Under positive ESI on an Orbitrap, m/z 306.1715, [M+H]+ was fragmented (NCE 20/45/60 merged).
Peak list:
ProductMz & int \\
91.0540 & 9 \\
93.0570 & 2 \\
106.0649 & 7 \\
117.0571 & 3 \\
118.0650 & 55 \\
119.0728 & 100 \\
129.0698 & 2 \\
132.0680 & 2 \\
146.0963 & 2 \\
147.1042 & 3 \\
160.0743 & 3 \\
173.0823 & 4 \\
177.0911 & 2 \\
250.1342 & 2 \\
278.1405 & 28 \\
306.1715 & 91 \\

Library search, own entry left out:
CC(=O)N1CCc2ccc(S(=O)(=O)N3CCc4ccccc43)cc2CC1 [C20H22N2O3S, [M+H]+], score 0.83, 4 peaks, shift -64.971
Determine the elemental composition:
C18H19N5
Which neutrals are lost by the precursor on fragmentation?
C2H4 (ethylene) to 278.1405
Functional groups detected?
aniline nitrogen, benzene ring, pyridine
Assigned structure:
c1cc(NCc2ccc(C3CCC3)nc2)cc(-c2ncn[nH]2)c1
